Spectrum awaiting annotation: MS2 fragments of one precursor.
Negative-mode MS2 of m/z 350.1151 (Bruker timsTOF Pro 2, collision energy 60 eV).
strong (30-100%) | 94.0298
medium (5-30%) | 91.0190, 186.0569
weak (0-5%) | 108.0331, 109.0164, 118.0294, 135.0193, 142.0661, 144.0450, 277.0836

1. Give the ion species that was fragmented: [M-H]-
2. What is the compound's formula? C19H17N3O4
3. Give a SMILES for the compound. COc1ccc(NC(=O)COc2cccc(Oc3ccccn3)c2)cn1
